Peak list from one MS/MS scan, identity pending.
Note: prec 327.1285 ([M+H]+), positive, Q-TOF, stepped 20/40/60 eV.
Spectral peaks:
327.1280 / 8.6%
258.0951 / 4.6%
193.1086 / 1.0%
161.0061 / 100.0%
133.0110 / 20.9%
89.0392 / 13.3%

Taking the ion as [M+H]+, the neutral mass is 327.1285 - 1.0073 = 326.1212 Da.
formula_candidates=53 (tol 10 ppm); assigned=C17H18N4OS; error=+3.3 ppm; rdbe=11
Product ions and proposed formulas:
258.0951 C15H16NOS+, loss of C2H3N3
161.0061 C9H5OS+, loss of C8H14N4
133.0110 C8H5S+, loss of C9H14N4O
Fragmentation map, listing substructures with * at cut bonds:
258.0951 *CC1CCN(C(=O)c2cc3ccccc3s2)CC1
161.0061 *C(=O)c1cc2ccccc2s1
133.0110 *c1cc2ccccc2s1
Pretty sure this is 1-(1-benzothiophene-2-carbonyl)-4-[(1H-1,2,4-triazol-1-yl)methyl]piperidine, C17H18N4OS, SMILES O=C(c1cc2ccccc2s1)N1CCC(Cn2cncn2)CC1.
